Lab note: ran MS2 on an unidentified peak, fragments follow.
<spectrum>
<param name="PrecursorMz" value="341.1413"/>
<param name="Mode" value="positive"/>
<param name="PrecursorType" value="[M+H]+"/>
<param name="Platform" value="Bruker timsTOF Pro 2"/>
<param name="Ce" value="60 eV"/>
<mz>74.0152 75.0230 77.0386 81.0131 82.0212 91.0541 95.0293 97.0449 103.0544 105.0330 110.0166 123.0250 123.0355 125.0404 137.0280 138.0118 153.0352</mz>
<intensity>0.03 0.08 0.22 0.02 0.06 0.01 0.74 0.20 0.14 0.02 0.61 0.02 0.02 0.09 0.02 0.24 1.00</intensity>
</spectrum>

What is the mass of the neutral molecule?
340.1336
What's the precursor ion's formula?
C18H18FN4O2+
Identify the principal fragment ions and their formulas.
153.0352 C8H6FO2+, 95.0293 C6H4F+, 77.0386 C6H5+
State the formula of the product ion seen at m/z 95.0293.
C6H4F+
Which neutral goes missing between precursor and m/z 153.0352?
C10H12N4
Which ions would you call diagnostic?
77.0386 = phenyl
Formula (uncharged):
C18H17FN4O2
What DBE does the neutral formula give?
12
What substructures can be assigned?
amide; methoxy; benzene ring; aryl fluoride
Annotation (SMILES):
COc1ccc(F)cc1C(=O)NC(Cn1cncn1)c1ccccc1
Annotated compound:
5-fluoro-2-methoxy-N-[1-phenyl-2-(1H-1,2,4-triazol-1-yl)ethyl]benzamide
